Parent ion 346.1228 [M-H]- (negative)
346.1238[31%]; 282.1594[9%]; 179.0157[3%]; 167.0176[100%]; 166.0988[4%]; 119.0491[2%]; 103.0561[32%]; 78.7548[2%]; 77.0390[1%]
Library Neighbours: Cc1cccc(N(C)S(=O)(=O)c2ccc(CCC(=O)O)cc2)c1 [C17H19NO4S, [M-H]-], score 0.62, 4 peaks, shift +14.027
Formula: C17H21N3O3S
Fragments: 282.1594 C17H20N3O-, 179.0157 C9H7O2S-, 167.0176 C8H7O2S-, 166.0988 C8H12N3O-, 103.0561 C8H7-
Neutral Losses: O2S (sulfur dioxide) to 282.1594
Groups: amide; sulfone; benzene ring; pyrazole
Smiles: CC(C)c1nn(C)cc1C(=O)NCC1CS(=O)(=O)c2ccccc21
Instrument: Bruker timsTOF Pro 2
Collision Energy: stepped 20/40/60 eV
Ccs: 185.8
